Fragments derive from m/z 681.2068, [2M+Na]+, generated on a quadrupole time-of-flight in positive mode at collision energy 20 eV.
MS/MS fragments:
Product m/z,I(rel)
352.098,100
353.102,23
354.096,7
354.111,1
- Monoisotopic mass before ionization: 329.1086
- What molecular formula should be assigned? C18H19NO3S
